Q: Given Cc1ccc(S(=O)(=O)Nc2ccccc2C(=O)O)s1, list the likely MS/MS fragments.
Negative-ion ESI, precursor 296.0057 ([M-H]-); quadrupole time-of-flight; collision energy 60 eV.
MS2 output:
major, above 30% of base peak | 97.012,91.043
moderate, 5-30% | 96.005,111.016,90.035,140.051,116.051
minor, below 5% | 77.966,130.066
